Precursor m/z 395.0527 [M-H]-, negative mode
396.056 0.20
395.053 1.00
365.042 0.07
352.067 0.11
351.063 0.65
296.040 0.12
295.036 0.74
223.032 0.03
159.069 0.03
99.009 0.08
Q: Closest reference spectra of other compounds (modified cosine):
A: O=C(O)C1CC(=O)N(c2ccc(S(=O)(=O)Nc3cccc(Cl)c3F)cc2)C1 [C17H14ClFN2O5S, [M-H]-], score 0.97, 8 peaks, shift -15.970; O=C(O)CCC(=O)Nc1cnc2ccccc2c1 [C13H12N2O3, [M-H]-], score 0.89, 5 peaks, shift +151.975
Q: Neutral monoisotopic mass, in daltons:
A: 396.0591
Q: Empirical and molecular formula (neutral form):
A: C17H14F2N2O5S
Q: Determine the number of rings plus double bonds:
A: 11
Q: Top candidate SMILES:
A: O=C(O)C1CC(=O)N(c2ccc(S(=O)(=O)Nc3ccc(F)cc3F)cc2)C1
Q: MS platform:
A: Bruker timsTOF Pro 2
Q: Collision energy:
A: 20 eV
Q: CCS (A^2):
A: 189.1
